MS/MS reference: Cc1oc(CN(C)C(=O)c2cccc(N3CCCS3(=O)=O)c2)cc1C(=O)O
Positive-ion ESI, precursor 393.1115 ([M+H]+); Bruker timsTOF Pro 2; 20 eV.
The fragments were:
LARGE (>30%): 139.039,224.038,255.079,267.081
MEDIUM (5-30%): 121.031,210.061,375.103
CCS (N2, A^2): 199.6
